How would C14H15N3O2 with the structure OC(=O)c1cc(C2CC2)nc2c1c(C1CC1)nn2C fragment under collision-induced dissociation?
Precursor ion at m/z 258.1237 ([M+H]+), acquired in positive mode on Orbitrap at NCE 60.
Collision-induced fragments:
198.1024 100
196.0867 61
169.0759 54
157.0759 53
170.0709 46
154.0648 46
184.0867 45
145.0759 45
130.0648 44
117.0570 43
172.0867 42
171.0917 41
105.0444 40
155.0600 37
131.0600 37
118.0648 37
143.0601 35
168.0809 32
91.0539 32
197.0947 31
